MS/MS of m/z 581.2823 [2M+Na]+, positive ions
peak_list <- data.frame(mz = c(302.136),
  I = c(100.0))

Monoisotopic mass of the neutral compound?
279.1471
What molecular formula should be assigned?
C15H21NO4
Key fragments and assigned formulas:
302.136 C15H21NNaO4+
MS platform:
Bruker timsTOF Pro 2
Collision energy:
20/40/60 eV combined
CCS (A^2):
233.0
